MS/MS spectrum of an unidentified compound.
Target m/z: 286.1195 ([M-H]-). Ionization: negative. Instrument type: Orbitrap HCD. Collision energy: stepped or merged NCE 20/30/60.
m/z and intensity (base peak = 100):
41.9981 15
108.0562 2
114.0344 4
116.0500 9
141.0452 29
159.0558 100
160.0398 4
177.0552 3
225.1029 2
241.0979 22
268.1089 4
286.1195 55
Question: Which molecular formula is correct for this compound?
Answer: C15H17N3O3
Question: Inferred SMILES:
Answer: NC(=O)C1(O)CCN(C(=O)c2cccc3cc[nH]c23)CC1
Question: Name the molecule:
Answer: 4-hydroxy-1-(1H-indole-7-carbonyl)piperidine-4-carboxamide
